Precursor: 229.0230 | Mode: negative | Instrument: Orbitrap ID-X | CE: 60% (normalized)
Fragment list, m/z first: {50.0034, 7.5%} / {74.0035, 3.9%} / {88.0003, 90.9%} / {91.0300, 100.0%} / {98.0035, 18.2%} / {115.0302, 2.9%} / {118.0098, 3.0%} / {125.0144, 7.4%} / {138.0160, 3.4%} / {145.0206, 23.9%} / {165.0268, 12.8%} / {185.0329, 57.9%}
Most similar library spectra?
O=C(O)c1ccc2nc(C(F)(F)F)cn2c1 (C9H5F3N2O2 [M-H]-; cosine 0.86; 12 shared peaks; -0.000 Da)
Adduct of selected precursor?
[M-H]-
What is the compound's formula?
C9H5F3N2O2
Write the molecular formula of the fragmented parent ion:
C9H4F3N2O2-
Calculate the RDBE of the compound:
7
Functional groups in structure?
carboxylic acid; pyridine; imidazole; trifluoromethyl
Best-matching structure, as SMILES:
O=C(O)c1c(C(F)(F)F)nc2ccccn12
Putative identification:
2-(trifluoromethyl)imidazo[1,2-a]pyridine-3-carboxylic acid
